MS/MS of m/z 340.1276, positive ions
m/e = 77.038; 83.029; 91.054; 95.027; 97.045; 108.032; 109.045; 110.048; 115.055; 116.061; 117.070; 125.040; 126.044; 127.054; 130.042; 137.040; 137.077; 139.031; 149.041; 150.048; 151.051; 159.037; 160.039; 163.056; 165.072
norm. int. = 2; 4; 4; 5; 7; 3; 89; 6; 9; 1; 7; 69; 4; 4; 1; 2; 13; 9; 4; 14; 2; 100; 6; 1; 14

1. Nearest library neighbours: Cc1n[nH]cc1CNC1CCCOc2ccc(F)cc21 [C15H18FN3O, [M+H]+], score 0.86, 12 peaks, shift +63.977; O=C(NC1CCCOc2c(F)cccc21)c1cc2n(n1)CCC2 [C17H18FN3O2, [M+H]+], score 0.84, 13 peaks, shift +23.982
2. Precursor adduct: [M+H]+
3. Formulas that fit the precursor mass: C16H16F3N3O2 (+2.5 ppm), C19H13N7 (-8.6 ppm), C21H16F3N (-9.3 ppm); 64 CHNOPSFCl formulas within 10 ppm
4. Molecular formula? C16H16F3N3O2
5. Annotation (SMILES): O1CCCC(NC(=O)c2ccn(CC(F)F)n2)c2ccc(F)cc21
6. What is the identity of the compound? 1-(2,2-difluoroethyl)-N-(8-fluoro-2,3,4,5-tetrahydro-1-benzoxepin-5-yl)-1H-pyrazole-3-carboxamide
7. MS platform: Bruker timsTOF Pro 2
8. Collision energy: 60 eV
9. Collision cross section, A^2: 176.9
